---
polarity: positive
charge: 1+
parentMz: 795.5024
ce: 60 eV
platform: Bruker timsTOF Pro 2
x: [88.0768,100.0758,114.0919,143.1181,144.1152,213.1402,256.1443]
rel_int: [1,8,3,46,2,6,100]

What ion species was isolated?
[2M+H]+
Neutral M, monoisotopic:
397.2478
Assign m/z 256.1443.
C15H18N3O+
Determine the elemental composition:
C22H31N5O2
Which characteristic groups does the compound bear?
alcohol; tertiary amine; urea; benzene ring; pyrrolidine; imidazole
Assigned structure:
O=C(NC(c1nc2ccccc2[nH]1)C1CCCCC1)N1CC(N2CCC(O)C2)C1
